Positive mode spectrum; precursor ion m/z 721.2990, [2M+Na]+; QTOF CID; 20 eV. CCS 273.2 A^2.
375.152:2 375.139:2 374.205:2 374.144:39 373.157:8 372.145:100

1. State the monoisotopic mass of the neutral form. 349.1557
2. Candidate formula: C18H24ClN3O2
3. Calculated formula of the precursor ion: C36H48Cl2N6NaO4+
4. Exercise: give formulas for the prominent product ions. 372.145 C18H24ClN3NaO2+
